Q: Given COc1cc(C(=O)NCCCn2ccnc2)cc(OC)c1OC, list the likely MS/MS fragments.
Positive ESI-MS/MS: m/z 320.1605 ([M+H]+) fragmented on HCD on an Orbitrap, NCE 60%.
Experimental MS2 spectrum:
(79.0541, 2)
(124.0518, 3)
(139.0753, 6)
(152.0467, 8)
(167.0703, 6)
(185.0809, 3)
(191.0941, 2)
(195.0652, 100)
